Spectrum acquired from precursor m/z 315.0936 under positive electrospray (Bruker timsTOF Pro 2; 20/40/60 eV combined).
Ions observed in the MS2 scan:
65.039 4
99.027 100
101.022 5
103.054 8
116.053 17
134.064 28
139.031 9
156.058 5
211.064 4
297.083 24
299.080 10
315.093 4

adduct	[M+H]+
candidate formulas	C12H13ClF2N6 (+1.6 ppm), C14H19ClN2O2S (+2.4 ppm), C18H16FO2P (-2.8 ppm), C13H24Cl2O2S (-3.4 ppm); 65 CHNOPSFCl formulas within 10 ppm
formula	C14H19ClN2O2S
fragments	297.083 C14H18ClN2OS+; 211.064 C10H12ClN2O+; 156.058 C8H11ClN+; 139.031 C8H8Cl+; 134.064 C5H12NOS+; 116.053 C5H10NS+; 103.054 C8H7+; 99.027 C5H7S+
neutral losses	H2O (water) to 297.083
smiles	O=C(NCCc1ccccc1Cl)NCC1(O)CCSC1
